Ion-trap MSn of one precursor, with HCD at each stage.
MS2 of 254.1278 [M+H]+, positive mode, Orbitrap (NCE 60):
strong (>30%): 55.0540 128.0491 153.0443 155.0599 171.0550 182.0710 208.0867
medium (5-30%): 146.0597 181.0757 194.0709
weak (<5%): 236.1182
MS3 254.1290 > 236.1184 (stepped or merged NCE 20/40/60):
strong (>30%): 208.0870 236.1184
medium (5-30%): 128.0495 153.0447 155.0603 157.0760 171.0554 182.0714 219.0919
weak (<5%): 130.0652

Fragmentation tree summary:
C15H16N3O+ -(H2O)-> C15H14N3+
Q: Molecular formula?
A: C15H15N3O
Q: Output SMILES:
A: c12ccccc1nc(N1CCC(O)CC1)c(C#N)c2
